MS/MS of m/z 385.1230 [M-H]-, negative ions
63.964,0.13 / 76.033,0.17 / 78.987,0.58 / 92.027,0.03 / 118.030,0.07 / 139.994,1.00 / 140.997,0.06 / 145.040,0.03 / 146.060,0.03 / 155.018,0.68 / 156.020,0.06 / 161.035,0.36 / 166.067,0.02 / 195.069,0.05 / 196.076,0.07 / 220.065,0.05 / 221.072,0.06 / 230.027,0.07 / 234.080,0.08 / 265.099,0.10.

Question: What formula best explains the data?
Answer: C20H22N2O4S
Question: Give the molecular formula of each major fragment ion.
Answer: 161.035 C8H5N2O2-; 155.018 C7H7O2S-; 139.994 C6H4O2S-; 78.987 CH3O2S-; 76.033 C6H4-
Question: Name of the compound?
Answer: N-[2-(cyclopentylcarbamoyl)phenyl]-4-methanesulfonylbenzamide
Question: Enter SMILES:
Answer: CS(=O)(=O)c1ccc(C(=O)Nc2ccccc2C(=O)NC2CCCC2)cc1
Question: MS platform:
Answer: Bruker timsTOF Pro 2
Question: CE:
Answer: 60 eV
Question: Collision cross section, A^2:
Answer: 192.9
